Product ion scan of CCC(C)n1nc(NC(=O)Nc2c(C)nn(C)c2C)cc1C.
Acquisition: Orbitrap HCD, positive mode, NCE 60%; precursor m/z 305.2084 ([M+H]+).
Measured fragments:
mz Relative Ion
98.071 100 C4H8N3+
152.082 50 C7H10N3O+
124.051 16 C5H6N3O+
109.076 11 C6H9N2+
56.049 11
95.060 9 C5H7N2+
81.045 7 C4H5N2+
83.060 5 C4H7N2+
126.103 5 C6H12N3+
82.065 3
124.087 3 C6H10N3+
68.049 3
57.045 3
57.070 3 C4H9+
110.084 2 C6H10N2+
137.059 2 C6H7N3O+
